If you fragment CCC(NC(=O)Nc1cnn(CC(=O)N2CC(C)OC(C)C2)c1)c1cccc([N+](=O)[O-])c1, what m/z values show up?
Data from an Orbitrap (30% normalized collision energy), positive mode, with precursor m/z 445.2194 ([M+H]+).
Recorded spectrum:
282.1564 100 = C12H20N5O3+ | 265.1296 58 = C12H17N4O3+ | 98.0964 17 = C6H12N+ | 224.1144 11 = C9H14N5O2+ | 136.0393 9 = C7H6NO2+ | 207.0878 8 = C9H11N4O2+ | 264.1455 8 = C12H18N5O2+ | 247.1192 7 = C12H15N4O2+ | 139.0615 6 = C5H7N4O+ | 164.0706 5 = C9H10NO2+ | 128.1070 4 = C7H14NO+ | 156.1019 3 = C8H14NO2+ | 302.1253 2 = C14H16N5O3+
